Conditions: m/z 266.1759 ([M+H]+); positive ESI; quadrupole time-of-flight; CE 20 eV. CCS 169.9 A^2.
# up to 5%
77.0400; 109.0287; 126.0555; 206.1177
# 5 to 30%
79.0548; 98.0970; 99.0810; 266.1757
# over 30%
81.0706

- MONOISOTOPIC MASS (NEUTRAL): 265.1678
- Identify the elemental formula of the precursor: C15H24NO3+
- Propose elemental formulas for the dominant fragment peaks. 99.0810 C6H11O+, 98.0970 C6H12N+, 81.0706 C6H9+
- The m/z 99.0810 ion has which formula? C6H11O+
- What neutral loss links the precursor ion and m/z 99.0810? C9H13NO2
- Anyone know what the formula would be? C15H23NO3
- Total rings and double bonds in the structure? 5
- Groups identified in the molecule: amide; furan
- Candidate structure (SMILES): CC(C)OC1CC(NC(=O)Cc2ccoc2)C1(C)C
